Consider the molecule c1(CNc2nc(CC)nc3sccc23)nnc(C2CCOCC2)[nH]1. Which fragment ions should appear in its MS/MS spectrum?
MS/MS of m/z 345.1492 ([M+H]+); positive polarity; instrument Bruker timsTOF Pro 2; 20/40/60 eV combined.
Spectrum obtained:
345.1498/100[C16H21N6OS+] 192.0595/39[C9H10N3S+] 180.0595/24[C8H10N3S+] 163.0330/13[C8H7N2S+] 122.0716/10[C6H8N3+] 136.0865/5[C7H10N3+] 135.0019/4[C6H3N2S+] 137.0177/3[C6H5N2S+]
110.0064/3 154.0979/3[C7H12N3O+] 194.0564/3 166.0979/3[C8H12N3O+] 165.0387/2
Ion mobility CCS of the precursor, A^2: 191.3
